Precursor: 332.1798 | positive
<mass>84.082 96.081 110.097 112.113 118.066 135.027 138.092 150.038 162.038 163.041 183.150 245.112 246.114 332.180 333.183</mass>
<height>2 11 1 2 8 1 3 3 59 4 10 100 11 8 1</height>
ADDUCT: [M+H]+
CANDIDATE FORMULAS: C18H25N3OS (+2.1 ppm), C17H30ClNOS (-3.4 ppm), C16H27FNO3P (+3.8 ppm), C10H21F4N7O (-5.6 ppm), C9H24F2N7O2P (+8.5 ppm); 34 CHNOPSFCl formulas within 10 ppm
FORMULA: C18H25N3OS
FRAGMENTS: 245.112 C14H17N2S+, 183.150 C10H19N2O+, 162.038 C9H8NS+, 118.066 C8H8N+, 96.081 C6H10N+
SMILES: CCNC(=O)CC1CCCCN1Cc1nc2cc(C)ccc2s1
INSTRUMENT: Bruker timsTOF Pro 2
COLLISION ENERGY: 20/40/60 eV combined
CCS: 183.2
